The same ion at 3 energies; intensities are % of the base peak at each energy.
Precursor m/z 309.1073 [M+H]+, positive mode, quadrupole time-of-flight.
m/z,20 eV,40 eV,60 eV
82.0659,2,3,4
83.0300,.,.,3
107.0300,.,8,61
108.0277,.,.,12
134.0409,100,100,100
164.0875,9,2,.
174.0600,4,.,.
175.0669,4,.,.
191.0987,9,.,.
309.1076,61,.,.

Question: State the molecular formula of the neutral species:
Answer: C15H17FN2O2S
Question: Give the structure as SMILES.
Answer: N#Cc1cc(F)ccc1CN(C1CC1)C1CCS(=O)(=O)C1
Question: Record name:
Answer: 2-{[cyclopropyl(1,1-dioxo-1lambda6-thiolan-3-yl)amino]methyl}-5-fluorobenzonitrile
